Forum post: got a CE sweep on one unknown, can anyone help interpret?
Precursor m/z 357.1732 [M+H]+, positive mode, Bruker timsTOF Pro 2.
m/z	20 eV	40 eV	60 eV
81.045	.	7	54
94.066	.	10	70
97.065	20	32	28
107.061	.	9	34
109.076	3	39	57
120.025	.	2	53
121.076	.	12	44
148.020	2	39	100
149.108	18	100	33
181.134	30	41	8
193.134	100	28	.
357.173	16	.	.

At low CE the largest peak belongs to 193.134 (C11H17N2O+); by high CE, 148.020 (C8H3FNO+) is largest.
FRAGMENTS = 193.134 C11H17N2O+; 181.134 C10H17N2O+; 149.108 C9H13N2+; 148.020 C8H3FNO+; 121.076 C7H9N2+; 120.025 C7H3FN+; 109.076 C6H9N2+; 107.061 C6H7N2+
FORMULA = C19H21FN4O2
SMILES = CCn1cc(C2OCCCC2CNC(=O)c2ccc(F)c(C#N)c2)cn1
